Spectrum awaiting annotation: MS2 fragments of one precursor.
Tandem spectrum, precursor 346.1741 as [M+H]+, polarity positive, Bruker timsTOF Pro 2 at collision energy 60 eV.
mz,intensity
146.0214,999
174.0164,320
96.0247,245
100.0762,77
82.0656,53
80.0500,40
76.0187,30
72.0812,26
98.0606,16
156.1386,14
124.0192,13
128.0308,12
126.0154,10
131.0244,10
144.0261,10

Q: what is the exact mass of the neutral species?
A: 345.1664
Q: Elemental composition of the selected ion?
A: C16H23F3N3O2+
Q: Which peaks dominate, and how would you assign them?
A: 174.0164 C7H3F3NO+; 146.0214 C6H3F3N+; 100.0762 C5H10NO+
Q: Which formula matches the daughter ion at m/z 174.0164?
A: C7H3F3NO+
Q: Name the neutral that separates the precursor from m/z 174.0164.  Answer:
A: C9H20N2O
Q: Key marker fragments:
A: 100.0762 = methylene-morpholinium
Q: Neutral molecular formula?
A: C16H22F3N3O2
Q: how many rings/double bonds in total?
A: 6
Q: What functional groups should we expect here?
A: amide, tertiary amine, pyridine, morpholine, trifluoromethyl
Q: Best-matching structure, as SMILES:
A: CC(C)CN1CCOC(CNC(=O)c2cccnc2C(F)(F)F)C1
